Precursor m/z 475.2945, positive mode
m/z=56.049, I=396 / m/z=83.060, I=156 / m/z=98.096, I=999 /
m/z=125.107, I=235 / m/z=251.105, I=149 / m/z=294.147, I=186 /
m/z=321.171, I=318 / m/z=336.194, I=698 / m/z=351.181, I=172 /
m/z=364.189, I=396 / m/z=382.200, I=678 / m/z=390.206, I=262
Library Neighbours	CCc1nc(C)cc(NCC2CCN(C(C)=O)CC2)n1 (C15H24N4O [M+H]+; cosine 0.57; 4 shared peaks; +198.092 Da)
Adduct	[M+H]+
Formula	C26H34N8O
Fragments	390.206 C21H24N7O+, 364.189 C19H22N7O+, 336.194 C18H22N7+, 98.096 C6H12N+, 56.049 C3H6N+
Rdbe	14
Class	Organoheterocyclic compounds > Diazinanes > Piperazines
Smiles	CC(C)N1CCN(c2ccc(Nc3ncc4cc5n(c4n3)C3(CCCCC3)CNC5=O)nc2)CC1
Name	Lerociclib
Instrument	Orbitrap ID-X
Collision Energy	NCE 60
